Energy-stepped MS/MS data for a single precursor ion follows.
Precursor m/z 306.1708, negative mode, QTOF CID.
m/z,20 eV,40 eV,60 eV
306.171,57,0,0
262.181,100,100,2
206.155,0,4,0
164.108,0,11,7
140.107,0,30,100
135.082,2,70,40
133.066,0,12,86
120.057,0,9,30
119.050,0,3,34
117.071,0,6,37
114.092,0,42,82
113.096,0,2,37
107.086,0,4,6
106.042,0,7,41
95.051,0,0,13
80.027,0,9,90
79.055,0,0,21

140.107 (C8H14NO-) becomes the base peak at high energy, while 262.181 (C16H24NO2-) holds that role at low energy.
{"adduct": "[M-H]-", "formula": "C17H25NO4", "smiles": "CC(C)C(C)C(=O)N1CCC(Cc2occc2C(=O)O)CC1"}
